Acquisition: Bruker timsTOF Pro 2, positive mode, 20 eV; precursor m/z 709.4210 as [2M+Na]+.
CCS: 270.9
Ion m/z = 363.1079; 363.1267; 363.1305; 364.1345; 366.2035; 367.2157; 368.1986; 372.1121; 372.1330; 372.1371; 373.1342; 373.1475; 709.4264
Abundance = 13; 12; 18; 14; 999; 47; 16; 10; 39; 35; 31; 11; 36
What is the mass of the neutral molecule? 343.2147. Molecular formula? C21H29NO3. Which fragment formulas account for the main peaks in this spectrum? 366.2035 C21H29NNaO3+.
